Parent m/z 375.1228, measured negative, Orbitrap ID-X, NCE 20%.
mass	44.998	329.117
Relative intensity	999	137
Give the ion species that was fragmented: [M+HCOO]-
Give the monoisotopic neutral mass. 330.1247
Formula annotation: C17H19ClN4O
What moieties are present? amide; benzene ring; aryl chloride
Identify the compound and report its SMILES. Cn1nnc2c1CCC(NC(=O)C1CC1c1ccc(Cl)cc1)C2
